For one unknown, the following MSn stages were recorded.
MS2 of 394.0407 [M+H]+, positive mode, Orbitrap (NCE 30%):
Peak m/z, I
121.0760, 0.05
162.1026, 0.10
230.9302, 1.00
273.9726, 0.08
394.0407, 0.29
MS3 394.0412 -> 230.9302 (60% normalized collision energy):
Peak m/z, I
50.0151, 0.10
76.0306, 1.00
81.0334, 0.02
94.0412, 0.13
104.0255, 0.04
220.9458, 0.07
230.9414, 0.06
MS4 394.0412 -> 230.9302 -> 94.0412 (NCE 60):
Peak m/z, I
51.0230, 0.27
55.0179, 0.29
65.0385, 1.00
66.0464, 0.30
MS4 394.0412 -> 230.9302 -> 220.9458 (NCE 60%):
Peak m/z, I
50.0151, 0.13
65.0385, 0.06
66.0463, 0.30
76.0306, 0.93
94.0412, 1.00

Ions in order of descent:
C16H17IN3O+ -(C9H13N3)-> C7H4IO+
{"formula": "C16H16IN3O", "smiles": "O=C(c1cccc(I)c1)N1CCN(c2ccccn2)CC1"}
